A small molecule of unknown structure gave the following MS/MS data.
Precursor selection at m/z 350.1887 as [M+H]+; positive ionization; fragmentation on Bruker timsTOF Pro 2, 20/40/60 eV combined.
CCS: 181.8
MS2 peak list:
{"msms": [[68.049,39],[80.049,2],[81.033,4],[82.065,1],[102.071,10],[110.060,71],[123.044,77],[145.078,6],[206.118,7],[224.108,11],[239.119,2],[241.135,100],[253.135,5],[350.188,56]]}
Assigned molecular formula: C18H24FN3O3
Structural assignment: Cc1cc(C(=O)NCC2CC(F)CN2Cc2c(C)noc2C)c(C)o1
